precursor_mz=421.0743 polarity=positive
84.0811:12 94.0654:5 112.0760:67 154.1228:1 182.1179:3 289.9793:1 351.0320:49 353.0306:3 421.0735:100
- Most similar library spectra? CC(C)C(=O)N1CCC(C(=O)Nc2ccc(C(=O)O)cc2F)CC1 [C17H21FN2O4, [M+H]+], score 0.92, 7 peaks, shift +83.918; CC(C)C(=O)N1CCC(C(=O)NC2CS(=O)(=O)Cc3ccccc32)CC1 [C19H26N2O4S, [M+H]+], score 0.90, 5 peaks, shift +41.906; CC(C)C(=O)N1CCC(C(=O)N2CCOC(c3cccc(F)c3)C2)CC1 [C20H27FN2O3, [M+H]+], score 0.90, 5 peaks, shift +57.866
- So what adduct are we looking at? [M+H]+
- Calc. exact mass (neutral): 420.0660
- What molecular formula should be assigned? C17H20BrF3N2O2
- In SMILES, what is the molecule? CC(C)C(=O)N1CCC(C(=O)Nc2ccc(Br)cc2C(F)(F)F)CC1
- Instrument: Bruker timsTOF Pro 2
- Which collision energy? 20/40/60 eV combined
- Collision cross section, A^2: 187.6
